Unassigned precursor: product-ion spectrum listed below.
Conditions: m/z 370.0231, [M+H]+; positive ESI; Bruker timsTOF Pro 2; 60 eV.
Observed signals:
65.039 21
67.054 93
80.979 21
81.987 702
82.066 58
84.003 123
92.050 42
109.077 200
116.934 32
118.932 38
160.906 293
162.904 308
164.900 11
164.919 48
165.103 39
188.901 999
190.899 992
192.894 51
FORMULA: C14H16BrN3O2S
SMILES: CCc1nc(C2(NC(=O)c3csc(Br)c3)CCCC2)no1
